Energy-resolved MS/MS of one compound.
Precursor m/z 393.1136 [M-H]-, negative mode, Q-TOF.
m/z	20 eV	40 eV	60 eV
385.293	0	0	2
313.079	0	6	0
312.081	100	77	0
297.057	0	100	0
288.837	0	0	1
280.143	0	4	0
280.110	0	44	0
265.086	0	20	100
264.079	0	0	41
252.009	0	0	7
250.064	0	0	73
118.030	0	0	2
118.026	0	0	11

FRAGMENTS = 312.081 C16H14N3O2S-, 280.110 C16H14N3O2-, 264.079 C15H10N3O2-
FORMULA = C19H18N6O2S
SMILES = COc1ccc(-c2nnc(SCc3c[nH]nn3)n2-c2ccc(OC)cc2)cc1
